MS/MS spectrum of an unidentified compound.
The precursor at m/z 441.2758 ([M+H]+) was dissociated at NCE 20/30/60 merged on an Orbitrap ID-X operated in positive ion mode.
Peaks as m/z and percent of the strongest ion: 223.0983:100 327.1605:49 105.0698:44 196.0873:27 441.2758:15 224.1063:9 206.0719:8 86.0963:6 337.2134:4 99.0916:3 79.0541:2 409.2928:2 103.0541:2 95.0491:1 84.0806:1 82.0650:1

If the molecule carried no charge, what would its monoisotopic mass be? 440.2688
Product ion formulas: 327.1605 C21H19N4+; 224.1063 C13H12N4+; 223.0983 C13H11N4+; 196.0873 C12H10N3+; 105.0698 C8H9+
Calculated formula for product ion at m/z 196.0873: C12H10N3+
The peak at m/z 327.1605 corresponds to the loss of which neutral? C6H14N2
Provide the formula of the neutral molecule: C27H32N6
Chemical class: Pyrroles / Substituted pyrroles
Give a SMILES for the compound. CCN1CCN(Cc2ccc(-c3cc4c(NC(C)c5ccccc5)ncnc4[nH]3)cc2)CC1
What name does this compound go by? 6-[4-[(4-ethylpiperazin-1-yl)methyl]phenyl]-N-[(1R)-1-phenylethyl]-1,7-dihydropyrrolo[2,3-d]pyrimidin-4-imine
